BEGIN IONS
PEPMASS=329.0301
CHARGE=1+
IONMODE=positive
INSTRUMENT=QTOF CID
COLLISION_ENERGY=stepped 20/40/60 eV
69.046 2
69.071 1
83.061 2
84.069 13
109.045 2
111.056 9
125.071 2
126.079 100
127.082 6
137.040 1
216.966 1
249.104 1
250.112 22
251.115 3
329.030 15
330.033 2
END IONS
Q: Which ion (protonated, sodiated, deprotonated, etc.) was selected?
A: [M+H]+
Q: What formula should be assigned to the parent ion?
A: C13H15BrFN2O2+
Q: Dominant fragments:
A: 250.112 C13H15FN2O2+; 126.079 C6H10N2O+; 84.069 C4H8N2+
Q: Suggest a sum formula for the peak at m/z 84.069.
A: C4H8N2+
Q: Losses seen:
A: Br (a bromine radical) to 250.112
Q: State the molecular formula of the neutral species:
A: C13H14BrFN2O2
Q: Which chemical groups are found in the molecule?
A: benzene ring; aryl fluoride; aryl bromide
Q: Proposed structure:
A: Cc1cc(F)cc(Br)c1OCc1nnc(C(C)C)o1
Q: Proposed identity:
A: 2-[(2-bromo-4-fluoro-6-methylphenoxy)methyl]-5-(propan-2-yl)-1,3,4-oxadiazole
